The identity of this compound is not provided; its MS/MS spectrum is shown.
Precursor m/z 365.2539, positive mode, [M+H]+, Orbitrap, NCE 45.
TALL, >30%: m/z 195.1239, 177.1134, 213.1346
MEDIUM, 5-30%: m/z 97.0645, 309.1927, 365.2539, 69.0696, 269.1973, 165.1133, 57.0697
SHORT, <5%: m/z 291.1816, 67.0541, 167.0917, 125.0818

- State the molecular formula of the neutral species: C19H32N4O3
- Structure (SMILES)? C1CC2(CCO1)CN(c1nnc(C3CCCO3)n1CC(C)C)CC(C)O2
